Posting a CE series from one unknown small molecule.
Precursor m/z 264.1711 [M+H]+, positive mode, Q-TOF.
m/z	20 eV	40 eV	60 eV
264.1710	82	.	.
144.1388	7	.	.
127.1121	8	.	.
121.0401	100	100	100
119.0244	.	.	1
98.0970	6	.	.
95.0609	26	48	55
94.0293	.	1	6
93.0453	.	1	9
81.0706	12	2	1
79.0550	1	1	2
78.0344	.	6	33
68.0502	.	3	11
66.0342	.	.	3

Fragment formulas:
121.0401 C6H5N2O+, 95.0609 C5H7N2+, 81.0706 C6H9+, 78.0344 C5H4N+, 68.0502 C4H6N+
Write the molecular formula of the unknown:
C14H21N3O2
Which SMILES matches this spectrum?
CCOC1CC(NC(=O)Nc2cccnc2)C1(C)C
